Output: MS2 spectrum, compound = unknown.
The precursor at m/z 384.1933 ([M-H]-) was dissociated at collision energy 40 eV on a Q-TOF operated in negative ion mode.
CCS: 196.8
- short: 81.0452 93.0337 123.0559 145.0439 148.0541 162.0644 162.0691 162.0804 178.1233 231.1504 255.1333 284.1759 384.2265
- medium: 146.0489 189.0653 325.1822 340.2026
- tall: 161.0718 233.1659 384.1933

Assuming [M-H]-, subtracting the adduct gives 384.1933 + 1.0073 = 385.2006 Da for the neutral.
Neutral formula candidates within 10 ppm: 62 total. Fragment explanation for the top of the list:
C14H27N9O2S -0.7 ppm, 100%
C21H27N3O4 +1.1 ppm, 100%
C15H28N7O3P +3.8 ppm, 100%
Candidate C21H27N3O4 preferred (+1.1 ppm, RDBE 10); candidates such as C14H27N9O2S achieve the same coverage only with more heteroatom kinds.
Can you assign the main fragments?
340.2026 C20H26N3O2-, loss of carbon dioxide (CO2)
189.0653 C10H9N2O2-, loss of C11H17NO2
162.0691 C8H8N3O-, loss of C13H18O3
161.0718 C9H9N2O-, loss of C12H17NO3
146.0489 C8H6N2O-, loss of C13H20NO3
Likely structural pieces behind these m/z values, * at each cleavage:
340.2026 *CC1CCC2CN(C(=O)c3cn(C)nc3-c3ccc(C)o3)CCC2C1
189.0653 *C(=O)c1cn(C)nc1-c1ccc(C)o1
161.0718 *c1cn(C)nc1-c1ccc(C)o1
The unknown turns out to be 2-{2-[1-methyl-3-(5-methylfuran-2-yl)-1H-pyrazole-4-carbonyl]-decahydroisoquinolin-6-yl}acetic acid; its formula is C21H27N3O4 and its SMILES is Cc1ccc(-c2nn(C)cc2C(=O)N2CCC3CC(CC(=O)O)CCC3C2)o1.
